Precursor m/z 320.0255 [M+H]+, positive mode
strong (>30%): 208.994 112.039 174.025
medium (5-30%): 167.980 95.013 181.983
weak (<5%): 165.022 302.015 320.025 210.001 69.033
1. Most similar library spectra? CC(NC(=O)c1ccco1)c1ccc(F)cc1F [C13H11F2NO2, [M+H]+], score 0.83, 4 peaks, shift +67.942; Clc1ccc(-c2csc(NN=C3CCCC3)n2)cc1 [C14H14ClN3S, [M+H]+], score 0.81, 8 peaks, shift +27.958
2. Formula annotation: C14H10ClN3O2S
3. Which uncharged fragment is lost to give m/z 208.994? C5H5NO2
4. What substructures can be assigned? amide, benzene ring, furan, thiazole, aryl chloride
5. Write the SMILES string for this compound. O=C(NNc1nc(-c2ccc(Cl)cc2)cs1)c1ccco1
6. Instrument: Orbitrap ID-X
7. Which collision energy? NCE 30
